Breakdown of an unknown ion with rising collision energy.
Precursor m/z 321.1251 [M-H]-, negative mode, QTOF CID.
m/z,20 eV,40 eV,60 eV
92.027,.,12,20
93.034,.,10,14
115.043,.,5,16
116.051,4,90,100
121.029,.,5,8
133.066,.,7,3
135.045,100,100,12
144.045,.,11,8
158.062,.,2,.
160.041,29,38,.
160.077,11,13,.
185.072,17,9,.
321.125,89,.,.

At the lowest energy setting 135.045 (C8H7O2-) is the base peak; at the highest, 116.051 (C8H6N-) is.
1. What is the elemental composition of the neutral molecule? C19H18N2O3
2. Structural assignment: c1ccc2cc[nH]c2c1C(=O)N1CCOC(c2cccc(O)c2)C1
